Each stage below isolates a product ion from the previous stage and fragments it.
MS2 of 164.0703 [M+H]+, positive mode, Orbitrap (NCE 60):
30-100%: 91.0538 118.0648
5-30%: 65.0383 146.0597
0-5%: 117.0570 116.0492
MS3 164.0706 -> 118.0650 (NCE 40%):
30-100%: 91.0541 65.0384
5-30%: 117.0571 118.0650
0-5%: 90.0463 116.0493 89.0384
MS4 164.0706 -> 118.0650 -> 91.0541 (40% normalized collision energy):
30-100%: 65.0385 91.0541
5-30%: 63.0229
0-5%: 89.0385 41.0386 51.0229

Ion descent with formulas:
C9H10NO2+ -(CH2O2)-> C8H8N+ -(CHN)-> C7H7+
formula: C9H9NO2
smiles: O=C(O)c1cccc2c1NCC2
